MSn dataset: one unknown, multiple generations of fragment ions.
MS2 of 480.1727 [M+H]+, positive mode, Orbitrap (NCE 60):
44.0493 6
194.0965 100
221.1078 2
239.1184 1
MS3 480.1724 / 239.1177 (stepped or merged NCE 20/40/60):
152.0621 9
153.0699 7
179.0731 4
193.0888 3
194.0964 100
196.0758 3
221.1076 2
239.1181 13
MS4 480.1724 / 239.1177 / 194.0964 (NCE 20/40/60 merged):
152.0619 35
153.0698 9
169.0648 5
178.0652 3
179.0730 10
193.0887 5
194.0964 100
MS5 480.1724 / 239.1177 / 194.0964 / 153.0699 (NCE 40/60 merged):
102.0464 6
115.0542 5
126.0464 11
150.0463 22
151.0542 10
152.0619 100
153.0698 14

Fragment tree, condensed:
C26H24F2N3O4+, minus C11H9F2NO3 gives C15H15N2O+, minus CH3NO gives C14H12N+, minus C2H3N gives C12H9+
1. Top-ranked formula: C26H23F2N3O4
2. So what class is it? Amino acids, peptides, and analogues
3. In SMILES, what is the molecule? c1ccc2c(c1)-c1ccccc1C(NC(=O)C(C)NC(=O)C(O)c1cc(F)cc(F)c1)C(=O)N2C
